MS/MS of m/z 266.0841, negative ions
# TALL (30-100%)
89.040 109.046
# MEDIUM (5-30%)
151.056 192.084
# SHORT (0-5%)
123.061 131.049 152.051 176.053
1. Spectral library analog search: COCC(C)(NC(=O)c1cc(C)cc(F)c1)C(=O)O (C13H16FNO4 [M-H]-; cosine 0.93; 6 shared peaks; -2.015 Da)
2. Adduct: [M-H]-
3. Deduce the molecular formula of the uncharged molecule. C13H14FNO4
4. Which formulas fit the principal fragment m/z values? 192.084 C11H11FNO-, 109.046 C7H6F-, 89.040 C7H5-
5. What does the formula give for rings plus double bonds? 7
6. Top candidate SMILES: C1OCCC1(NC(=O)c1cccc(F)c1C)C(=O)O
7. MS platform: Bruker timsTOF Pro 2
8. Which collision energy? 40 eV
9. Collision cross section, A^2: 161.5
